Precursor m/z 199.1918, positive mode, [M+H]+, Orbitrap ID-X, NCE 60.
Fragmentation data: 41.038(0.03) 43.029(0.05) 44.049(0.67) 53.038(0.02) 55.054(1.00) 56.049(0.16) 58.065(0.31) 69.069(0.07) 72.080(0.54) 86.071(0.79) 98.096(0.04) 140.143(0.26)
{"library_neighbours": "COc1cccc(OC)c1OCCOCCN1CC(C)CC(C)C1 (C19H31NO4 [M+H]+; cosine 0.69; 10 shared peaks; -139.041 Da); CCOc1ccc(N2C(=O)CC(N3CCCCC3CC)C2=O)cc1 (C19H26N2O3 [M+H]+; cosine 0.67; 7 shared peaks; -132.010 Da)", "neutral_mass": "198.1844", "candidate_formulas": "C10H22N4 (+0.4 ppm)", "formula": "C10H22N4", "fragments": "140.143 C9H18N+, 86.071 C3H8N3+, 72.080 C4H10N+, 69.069 C5H9+, 58.065 C3H8N+, 56.049 C3H6N+, 55.054 C4H7+, 44.049 C2H6N+", "rdbe": "2", "class": "Organonitrogen compounds / Guanidines", "name": "guanethidine sulfate", "smiles": "NC(N)=NCCN1CCCCCCC1"}
